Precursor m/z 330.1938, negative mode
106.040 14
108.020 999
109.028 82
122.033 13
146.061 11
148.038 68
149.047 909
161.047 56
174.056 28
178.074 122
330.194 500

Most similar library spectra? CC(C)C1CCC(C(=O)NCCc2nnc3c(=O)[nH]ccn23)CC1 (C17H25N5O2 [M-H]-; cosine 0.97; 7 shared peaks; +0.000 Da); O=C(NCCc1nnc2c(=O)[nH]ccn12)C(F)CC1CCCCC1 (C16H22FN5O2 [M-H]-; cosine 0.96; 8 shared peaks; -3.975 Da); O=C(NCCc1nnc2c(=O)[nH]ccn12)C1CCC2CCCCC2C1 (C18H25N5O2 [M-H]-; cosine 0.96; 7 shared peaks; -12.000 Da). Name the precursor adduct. [M-H]-. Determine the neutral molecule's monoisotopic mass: 331.2008. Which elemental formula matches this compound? C17H25N5O2. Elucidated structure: n1nc2c(=O)[nH]ccn2c1CCNC(=O)CCCC1CCCCC1. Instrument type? Bruker timsTOF Pro 2. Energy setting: 40 eV. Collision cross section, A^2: 190.6.
